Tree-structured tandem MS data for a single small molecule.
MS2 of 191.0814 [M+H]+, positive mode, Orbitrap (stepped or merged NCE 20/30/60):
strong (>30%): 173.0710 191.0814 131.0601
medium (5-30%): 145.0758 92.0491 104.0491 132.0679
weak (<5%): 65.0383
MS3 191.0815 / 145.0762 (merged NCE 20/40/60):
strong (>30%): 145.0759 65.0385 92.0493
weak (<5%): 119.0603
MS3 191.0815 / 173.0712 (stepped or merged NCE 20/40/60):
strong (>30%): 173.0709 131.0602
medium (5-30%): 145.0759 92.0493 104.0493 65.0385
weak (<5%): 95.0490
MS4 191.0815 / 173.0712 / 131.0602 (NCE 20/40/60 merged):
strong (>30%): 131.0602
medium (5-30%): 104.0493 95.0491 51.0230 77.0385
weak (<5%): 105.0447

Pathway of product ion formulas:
C10H11N2O2+, minus CH2O2 gives C9H9N2+
C10H11N2O2+, minus H2O gives C10H9N2O+, minus C2H2O gives C8H7N2+
Q: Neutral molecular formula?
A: C10H10N2O2
Q: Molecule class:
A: Benzimidazoles
Q: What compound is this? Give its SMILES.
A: [nH]1c(CCC(=O)O)nc2ccccc12
Q: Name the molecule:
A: Procodazole
